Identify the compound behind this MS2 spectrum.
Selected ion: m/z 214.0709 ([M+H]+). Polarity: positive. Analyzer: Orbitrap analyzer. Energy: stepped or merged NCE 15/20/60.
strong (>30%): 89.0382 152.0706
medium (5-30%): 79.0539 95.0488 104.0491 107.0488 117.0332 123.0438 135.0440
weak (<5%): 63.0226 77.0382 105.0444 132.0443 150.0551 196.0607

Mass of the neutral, [M+H]+ basis: 214.0709 - 1.0073 = 213.0636 Da
Even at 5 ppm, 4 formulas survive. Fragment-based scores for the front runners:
C9H11NO5 -0.5 ppm, 93%
C7H13F2NO2S +0.6 ppm, 2%
C5H7F4N5 -0.6 ppm, 24%
C10H15NS2 -4.5 ppm, 25%
A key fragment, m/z 152.0706, matches C8H10NO2+ derived from C9H11NO5 and has no counterpart in C10H15NS2.
best_formula=C9H11NO5 ppm_error=-0.5 rdbe=5
So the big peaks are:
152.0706 C8H10NO2+, loss of CH2O3
135.0440 C8H7O2+, loss of CH5NO3
123.0438 C7H7O2+, loss of C2H5NO3
117.0332 C8H5O+, loss of CH7NO4
107.0488 C7H7O+, loss of C2H5NO4
104.0491 C7H6N+, loss of C2H6O5
95.0488 C6H7O+, loss of C3H5NO4
89.0382 C7H5+, loss of C2H7NO5
79.0539 C6H7+, loss of C3H5NO5
Chemical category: Organic acids and derivatives > Carboxylic acids and derivatives > Amino acids, peptides, and analogues
Taken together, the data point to droxidopa (C9H11NO5; NC(C(=O)O)C(O)c1ccc(O)c(O)c1).
